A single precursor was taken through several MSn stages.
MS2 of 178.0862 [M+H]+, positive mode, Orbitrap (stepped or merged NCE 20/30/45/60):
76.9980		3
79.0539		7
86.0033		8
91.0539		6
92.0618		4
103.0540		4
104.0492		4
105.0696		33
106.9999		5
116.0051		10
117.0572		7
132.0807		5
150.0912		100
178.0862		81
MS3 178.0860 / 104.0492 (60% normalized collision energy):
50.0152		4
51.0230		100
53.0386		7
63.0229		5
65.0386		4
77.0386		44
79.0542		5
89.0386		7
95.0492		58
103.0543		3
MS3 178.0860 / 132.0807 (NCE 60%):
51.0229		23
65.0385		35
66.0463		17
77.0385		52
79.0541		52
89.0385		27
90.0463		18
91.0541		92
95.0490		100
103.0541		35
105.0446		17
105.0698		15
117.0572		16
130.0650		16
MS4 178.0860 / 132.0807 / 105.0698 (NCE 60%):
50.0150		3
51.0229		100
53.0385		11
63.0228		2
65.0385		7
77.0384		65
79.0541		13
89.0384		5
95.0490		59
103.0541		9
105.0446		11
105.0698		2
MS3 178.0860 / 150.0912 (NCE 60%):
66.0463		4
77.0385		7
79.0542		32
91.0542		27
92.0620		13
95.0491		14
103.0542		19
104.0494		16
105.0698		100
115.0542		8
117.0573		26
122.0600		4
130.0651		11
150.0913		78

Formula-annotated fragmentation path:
C10H12NO2+, minus C3H6O2 gives C7H6N+
C10H12NO2+, minus CH2O2 gives C9H10N+, minus CHN gives C8H9+
C10H12NO2+, minus CO gives C9H12NO+
Formula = C10H11NO2
Smiles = O=C(O)c1cc2c(cn1)CCCC2
